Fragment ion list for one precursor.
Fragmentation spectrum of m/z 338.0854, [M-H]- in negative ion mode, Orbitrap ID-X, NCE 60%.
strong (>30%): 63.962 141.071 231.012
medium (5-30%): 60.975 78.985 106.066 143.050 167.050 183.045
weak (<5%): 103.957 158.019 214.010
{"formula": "C19H17NO3S", "smiles": "Cc1cccc(NC(=O)CS(=O)(=O)c2ccc3ccccc3c2)c1"}
